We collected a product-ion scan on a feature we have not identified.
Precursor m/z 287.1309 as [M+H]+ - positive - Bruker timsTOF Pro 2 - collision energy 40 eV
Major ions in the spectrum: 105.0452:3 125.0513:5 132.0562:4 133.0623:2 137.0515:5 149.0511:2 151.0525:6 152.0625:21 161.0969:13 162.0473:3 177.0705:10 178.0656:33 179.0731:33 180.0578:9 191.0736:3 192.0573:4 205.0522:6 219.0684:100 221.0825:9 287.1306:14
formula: C15H15FN4O
smiles: c1ncnn1-c1ccc(NC(=O)CC2C=CCC2)cc1F
